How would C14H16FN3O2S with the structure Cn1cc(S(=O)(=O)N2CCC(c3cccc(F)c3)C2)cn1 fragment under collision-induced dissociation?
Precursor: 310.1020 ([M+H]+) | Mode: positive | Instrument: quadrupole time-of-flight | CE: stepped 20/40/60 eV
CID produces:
strong (>30%): 145.007 [C4H5N2O2S+] 149.076 [C10H10F+] 164.088 [C10H11FN+] 310.102 [C14H17FN3O2S+]
medium (5-30%): 97.040 109.045 [C7H6F+] 147.060 [C10H8F+] 174.033 [C5H8N3O2S+]
